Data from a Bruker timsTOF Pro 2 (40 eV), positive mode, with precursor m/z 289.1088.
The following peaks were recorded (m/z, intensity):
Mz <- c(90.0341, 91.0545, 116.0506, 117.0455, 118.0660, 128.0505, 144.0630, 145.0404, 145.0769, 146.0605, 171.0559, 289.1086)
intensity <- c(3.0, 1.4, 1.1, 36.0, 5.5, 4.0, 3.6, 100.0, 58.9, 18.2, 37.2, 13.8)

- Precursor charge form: [M+H]+
- Candidate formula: C17H12N4O
- Structural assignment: O=C(Nc1cnc2ccccc2c1)c1ccc2[nH]cnc2c1
